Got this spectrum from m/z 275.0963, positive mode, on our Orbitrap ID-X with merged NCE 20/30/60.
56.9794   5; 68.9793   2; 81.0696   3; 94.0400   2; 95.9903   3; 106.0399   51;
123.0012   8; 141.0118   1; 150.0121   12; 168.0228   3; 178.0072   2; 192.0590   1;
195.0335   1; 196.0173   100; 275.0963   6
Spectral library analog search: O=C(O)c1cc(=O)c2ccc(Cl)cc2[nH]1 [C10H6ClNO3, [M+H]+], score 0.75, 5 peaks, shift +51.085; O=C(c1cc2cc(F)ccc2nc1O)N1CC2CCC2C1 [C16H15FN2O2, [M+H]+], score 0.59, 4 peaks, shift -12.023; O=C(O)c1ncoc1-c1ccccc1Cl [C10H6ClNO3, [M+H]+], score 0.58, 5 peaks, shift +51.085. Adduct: [M+H]+. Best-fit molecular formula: C13H14N4OS. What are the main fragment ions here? 150.0121 C6H4N3S+; 95.9903 C4H2NS+. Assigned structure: C=CCN(C(=O)c1csc(-c2cnc[nH]2)n1)C1CC1.
